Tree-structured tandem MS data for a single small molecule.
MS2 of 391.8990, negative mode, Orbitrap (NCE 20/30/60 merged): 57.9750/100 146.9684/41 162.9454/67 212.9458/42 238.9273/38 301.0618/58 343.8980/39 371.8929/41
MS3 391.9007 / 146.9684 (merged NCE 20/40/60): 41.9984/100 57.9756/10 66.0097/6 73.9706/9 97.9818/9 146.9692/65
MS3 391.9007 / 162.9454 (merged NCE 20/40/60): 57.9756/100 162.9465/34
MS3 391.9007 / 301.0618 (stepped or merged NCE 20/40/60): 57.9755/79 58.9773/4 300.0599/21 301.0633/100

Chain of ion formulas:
C11H8BrFN3OS3-, minus C8H5BrFNO gives C3H3N2S3-
Question: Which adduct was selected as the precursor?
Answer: [M-H]-
Question: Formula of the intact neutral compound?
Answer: C11H9BrFN3OS3
Question: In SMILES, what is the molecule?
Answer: C(Sc1nc(SC)ns1)C(=O)Nc1ccc(Br)cc1F
